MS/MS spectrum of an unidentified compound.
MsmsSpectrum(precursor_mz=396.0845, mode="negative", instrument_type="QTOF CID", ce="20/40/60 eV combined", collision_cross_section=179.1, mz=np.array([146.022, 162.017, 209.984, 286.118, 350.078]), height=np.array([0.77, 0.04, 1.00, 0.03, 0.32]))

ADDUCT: [M+HCOO]-
FORMULA: C13H16F3N3O3S
SMILES: CCCC1C(=O)NCCN1S(=O)(=O)c1ccc(C(F)(F)F)nc1
